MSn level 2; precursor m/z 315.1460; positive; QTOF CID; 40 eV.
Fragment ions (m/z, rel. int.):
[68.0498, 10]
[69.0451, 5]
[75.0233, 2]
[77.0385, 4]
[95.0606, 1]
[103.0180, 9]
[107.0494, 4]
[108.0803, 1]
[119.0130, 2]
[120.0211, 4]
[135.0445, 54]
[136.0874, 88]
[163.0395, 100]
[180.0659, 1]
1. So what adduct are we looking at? [M+H]+
2. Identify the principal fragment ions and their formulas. 163.0395 C9H7O3+; 136.0874 C7H10N3+; 135.0445 C8H7O2+; 103.0180 C7H3O+; 68.0498 C4H6N+
3. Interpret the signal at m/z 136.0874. C7H10N3+
4. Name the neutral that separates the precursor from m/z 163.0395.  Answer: C7H12N4
5. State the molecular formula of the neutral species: C16H18N4O3
6. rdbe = 10
7. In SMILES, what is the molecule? COC(=O)c1cccc(C(=O)NC2CCCn3nc(C)nc32)c1
